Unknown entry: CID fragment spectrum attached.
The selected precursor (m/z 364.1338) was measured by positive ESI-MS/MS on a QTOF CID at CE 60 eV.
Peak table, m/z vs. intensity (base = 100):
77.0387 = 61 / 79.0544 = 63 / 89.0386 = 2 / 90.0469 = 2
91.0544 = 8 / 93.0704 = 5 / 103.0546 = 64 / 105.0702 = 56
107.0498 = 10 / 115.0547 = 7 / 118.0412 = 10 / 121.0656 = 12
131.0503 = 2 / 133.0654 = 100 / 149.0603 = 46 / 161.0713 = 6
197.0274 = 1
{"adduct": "[M+H]+", "neutral_mass": "363.1253", "precursor_ion": "C17H22N3O4S+", "fragments": "133.0654 C9H9O+; 121.0656 C8H9O+; 118.0412 C6H4N3+; 107.0498 C7H7O+; 105.0702 C8H9+; 103.0546 C8H7+; 79.0544 C6H7+; 77.0387 C6H5+", "diagnostic_ions": "91.0544 = benzyl/tropylium, 77.0387 = phenyl", "formula": "C17H21N3O4S", "rdbe": "9", "groups": "aniline nitrogen; sulfonamide; benzene ring", "smiles": "C1CCCC1Cc1nnc(NS(=O)(=O)c2ccc3c(c2)CC(C)O3)o1"}
